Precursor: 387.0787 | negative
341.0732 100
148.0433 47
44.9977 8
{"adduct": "[M+HCOO]-", "formula": "C15H19ClN2O3S", "fragments": "341.0732 C15H18ClN2O3S-, 148.0433 C5H10NO2S-", "neutral_losses": "CH2O2 (formic acid from the adduct) to 341.0732", "rdbe": "7", "smiles": "O=C(NC1CCc2c(Cl)cccc21)N1CCCS(=O)(=O)CC1", "instrument": "Orbitrap ID-X", "collision_energy": "NCE 15"}
